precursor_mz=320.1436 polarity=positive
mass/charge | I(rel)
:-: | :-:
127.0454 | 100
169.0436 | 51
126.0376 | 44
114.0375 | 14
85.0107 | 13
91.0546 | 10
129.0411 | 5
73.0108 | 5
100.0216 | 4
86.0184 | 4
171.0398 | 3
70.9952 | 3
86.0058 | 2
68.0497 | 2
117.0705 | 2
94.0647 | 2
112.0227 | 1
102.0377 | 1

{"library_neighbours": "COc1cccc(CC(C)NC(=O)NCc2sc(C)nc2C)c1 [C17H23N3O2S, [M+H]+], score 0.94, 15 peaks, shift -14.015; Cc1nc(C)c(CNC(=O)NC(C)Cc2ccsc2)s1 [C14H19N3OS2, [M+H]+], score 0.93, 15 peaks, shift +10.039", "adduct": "[M+H]+", "candidate_formulas": "C16H21N3O2S (+2.7 ppm), C12H21N3O7 (-5.1 ppm), C13H19F2N3O4 (+6.1 ppm), C13H22F5NS (-9.4 ppm), C16H18FN3O3 (+9.7 ppm); 43 CHNOPSFCl formulas within 10 ppm", "formula": "C16H21N3O2S", "smiles": "Cc1nc(C)c(CNC(=O)NC(CO)Cc2ccccc2)s1", "instrument": "Bruker timsTOF Pro 2", "collision_energy": "60 eV", "ccs": "175.2"}
